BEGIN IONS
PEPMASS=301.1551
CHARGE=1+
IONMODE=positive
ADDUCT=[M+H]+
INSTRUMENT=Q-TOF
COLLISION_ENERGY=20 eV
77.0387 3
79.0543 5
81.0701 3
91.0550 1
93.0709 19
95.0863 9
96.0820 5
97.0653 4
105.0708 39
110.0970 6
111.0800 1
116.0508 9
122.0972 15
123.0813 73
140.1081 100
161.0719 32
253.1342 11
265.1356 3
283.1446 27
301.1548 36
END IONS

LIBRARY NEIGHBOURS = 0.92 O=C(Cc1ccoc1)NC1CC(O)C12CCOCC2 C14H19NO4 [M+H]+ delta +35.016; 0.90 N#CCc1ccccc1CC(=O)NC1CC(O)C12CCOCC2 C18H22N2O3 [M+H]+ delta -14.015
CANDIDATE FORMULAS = C9H22ClFN6O2 (+0.5 ppm), C17H20N2O3 (+1.4 ppm), C12H23F3N2OS (-1.7 ppm), C14H21FN2O4 (-2.4 ppm), C14H24ClF3O (+3.5 ppm); 33 CHNOPSFCl formulas within 10 ppm
FORMULA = C17H20N2O3
SMILES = N#Cc1cccc(CC(=O)NC2CC(O)C23CCOCC3)c1
NAME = 2-(3-cyanophenyl)-N-[(1R,3R)-3-hydroxy-7-oxaspiro[3.5]nonan-1-yl]acetamide
